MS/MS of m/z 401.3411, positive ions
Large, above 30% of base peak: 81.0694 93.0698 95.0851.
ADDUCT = [M+H]+
FORMULA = C27H44O2
FRAGMENTS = 95.0851 C7H11+, 93.0698 C7H9+, 81.0694 C6H9+
CLASS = Lipids and lipid-like molecules / Steroids and steroid derivatives
GROUPS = ketone, alcohol, steroid-type tetracycle
SMILES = CC(C)CCCC(C)C1CCC2C3C(=O)C=C4CC(O)CCC4(C)C3CCC12C
NAME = 7-Ketocholesterol
INSTRUMENT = Orbitrap ID-X
COLLISION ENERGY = NCE 60%
